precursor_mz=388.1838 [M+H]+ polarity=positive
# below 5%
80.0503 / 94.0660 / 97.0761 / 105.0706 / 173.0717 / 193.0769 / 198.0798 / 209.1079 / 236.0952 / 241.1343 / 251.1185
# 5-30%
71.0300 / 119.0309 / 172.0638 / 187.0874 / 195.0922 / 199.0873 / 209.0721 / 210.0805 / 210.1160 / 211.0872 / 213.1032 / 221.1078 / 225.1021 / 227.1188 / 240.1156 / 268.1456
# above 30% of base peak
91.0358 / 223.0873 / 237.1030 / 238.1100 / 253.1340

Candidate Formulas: C12H26FN5O8 (0.0 ppm), C21H23F2N3O2 (+1.8 ppm), C18H27ClF5N (+3.4 ppm), C10H23F2N9O5 (-6.5 ppm), C13H31ClN5O4P (-9.5 ppm); 82 CHNOPSFCl formulas within 10 ppm
Formula: C21H23F2N3O2
Smiles: COc1ccccc1-c1ccnc(C2CCN(C(=O)C3CC3C(F)F)CC2)n1
Instrument: Bruker timsTOF Pro 2
Collision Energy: 60 eV
Ccs: 182.2
